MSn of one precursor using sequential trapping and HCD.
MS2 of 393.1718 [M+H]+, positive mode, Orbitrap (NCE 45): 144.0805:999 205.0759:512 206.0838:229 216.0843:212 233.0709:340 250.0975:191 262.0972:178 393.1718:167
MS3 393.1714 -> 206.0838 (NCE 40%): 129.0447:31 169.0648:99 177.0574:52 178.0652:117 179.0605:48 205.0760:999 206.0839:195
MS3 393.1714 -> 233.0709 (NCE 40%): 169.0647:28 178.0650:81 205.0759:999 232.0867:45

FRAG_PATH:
C25H21N4O+ -(C11H11N2O)-> C14H10N2+
C25H21N4O+ -(C10H12N2)-> C15H9N2O+
Elemental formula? C25H20N4O
Compound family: Quinoline carboxamides
Top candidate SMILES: O=C(NCCc1c[nH]c2ccccc12)c1cc(-c2ccncc2)nc2ccccc12
